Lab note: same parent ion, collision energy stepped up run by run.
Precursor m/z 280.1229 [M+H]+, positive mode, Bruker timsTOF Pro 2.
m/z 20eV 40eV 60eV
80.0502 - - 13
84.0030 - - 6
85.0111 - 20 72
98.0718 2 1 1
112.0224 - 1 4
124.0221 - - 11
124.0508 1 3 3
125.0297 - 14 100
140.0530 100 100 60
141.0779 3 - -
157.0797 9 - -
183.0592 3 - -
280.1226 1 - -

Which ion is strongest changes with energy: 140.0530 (C7H10NS+) at the low end, 125.0297 (C6H7NS+) at the high end.
Fragments	140.0530 C7H10NS+; 125.0297 C6H7NS+; 124.0221 C6H6NS+
Formula	C12H17N5OS
Name	3-[1-(2-ethyl-1,3-thiazol-4-yl)ethyl]-1-(1-methyl-1H-pyrazol-4-yl)urea
Smiles	CCc1nc(C(C)NC(=O)Nc2cnn(C)c2)cs1
